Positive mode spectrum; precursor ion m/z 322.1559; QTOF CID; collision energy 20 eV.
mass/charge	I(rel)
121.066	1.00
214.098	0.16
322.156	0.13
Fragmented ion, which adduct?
[M+H]+
So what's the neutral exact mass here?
321.1477
Molecular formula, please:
C19H19N3O2
What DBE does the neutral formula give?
12
Candidate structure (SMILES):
COc1ccc(CNc2nccn(-c3cccc(C)c3)c2=O)cc1
Compound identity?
3-{[(4-methoxyphenyl)methyl]amino}-1-(3-methylphenyl)-1,2-dihydropyrazin-2-one
